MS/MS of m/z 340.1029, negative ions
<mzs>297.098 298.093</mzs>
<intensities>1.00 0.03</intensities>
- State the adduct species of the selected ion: [M-H]-
- Deduce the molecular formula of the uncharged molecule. C14H14F3N5O2
- Structure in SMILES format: C(N)(=O)NCC(=O)NCc1ccc(-n2ccc(C(F)(F)F)n2)cc1
- Instrument: Bruker timsTOF Pro 2
- Energy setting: 20 eV
- CCS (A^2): 190.8
